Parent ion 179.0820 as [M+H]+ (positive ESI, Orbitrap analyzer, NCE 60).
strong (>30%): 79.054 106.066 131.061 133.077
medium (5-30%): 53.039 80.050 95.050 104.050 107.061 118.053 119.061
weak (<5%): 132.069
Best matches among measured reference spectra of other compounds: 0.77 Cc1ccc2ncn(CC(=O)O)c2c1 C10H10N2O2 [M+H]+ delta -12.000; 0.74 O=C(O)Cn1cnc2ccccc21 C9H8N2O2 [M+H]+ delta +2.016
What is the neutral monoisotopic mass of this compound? 178.0742
Formulas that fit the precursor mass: C9H10N2O2 (+2.8 ppm), C6H11FN2O3 (-3.6 ppm)
Formula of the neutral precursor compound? C9H10N2O2
Identify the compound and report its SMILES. c12ncncc1CC(C(=O)O)CC2
